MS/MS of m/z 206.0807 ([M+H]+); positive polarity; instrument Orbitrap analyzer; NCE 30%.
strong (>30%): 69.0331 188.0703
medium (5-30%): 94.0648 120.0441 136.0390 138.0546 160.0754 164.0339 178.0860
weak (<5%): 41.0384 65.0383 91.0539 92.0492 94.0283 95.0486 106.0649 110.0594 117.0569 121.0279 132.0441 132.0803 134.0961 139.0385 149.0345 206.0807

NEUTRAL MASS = 205.0739
FRAGMENTS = 188.0703 C11H10NO2+; 178.0860 C10H12NO2+; 164.0339 C8H6NO3+; 138.0546 C7H8NO2+; 136.0390 C7H6NO2+; 120.0441 C7H6NO+; 94.0648 C6H8N+; 69.0331 C4H5O+
FORMULA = C11H11NO3
SMILES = O=C(O)c1cccc(NC(=O)C2CC2)c1
NAME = 3-[(cyclopropylcarbonyl)amino]benzoic acid
